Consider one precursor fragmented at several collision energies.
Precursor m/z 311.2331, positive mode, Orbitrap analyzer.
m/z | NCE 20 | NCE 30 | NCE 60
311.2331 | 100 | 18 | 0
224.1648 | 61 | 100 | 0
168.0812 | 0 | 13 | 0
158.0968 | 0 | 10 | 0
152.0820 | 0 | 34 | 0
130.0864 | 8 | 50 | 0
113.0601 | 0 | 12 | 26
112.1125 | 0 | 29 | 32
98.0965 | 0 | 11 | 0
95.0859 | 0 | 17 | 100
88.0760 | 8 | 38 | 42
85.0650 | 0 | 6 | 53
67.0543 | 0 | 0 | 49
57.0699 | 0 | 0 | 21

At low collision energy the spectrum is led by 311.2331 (C17H31N2O3+); at high energy, 95.0859 (C7H11+) takes over.
Q: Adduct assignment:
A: [M+H]+
Q: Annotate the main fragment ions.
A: 224.1648 C13H22NO2+, 130.0864 C6H12NO2+, 113.0601 C6H9O2+, 112.1125 C7H14N+, 98.0965 C6H12N+, 95.0859 C7H11+, 88.0760 C4H10NO+, 85.0650 C5H9O+
Q: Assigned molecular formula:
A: C17H30N2O3
Q: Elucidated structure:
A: O=C(NCC1(N2CCOCC2)CCCCC1)C1CCCOC1
Q: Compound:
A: N-{[1-(morpholin-4-yl)cyclohexyl]methyl}oxane-3-carboxamide
